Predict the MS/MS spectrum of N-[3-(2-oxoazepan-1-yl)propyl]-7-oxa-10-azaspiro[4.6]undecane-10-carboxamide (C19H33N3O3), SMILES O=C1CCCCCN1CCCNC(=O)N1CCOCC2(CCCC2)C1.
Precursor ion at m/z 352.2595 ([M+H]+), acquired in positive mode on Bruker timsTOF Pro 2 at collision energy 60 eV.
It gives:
m/z	int
67.055	0.09
70.029	0.04
74.061	0.06
77.039	0.04
79.055	0.05
81.071	0.03
88.040	0.06
91.055	0.02
93.070	0.07
95.086	0.51
98.097	1.00
101.072	0.04
113.071	0.09
126.092	0.52
153.139	0.06
154.123	0.32
156.139	0.15
179.119	0.05
197.129	0.02
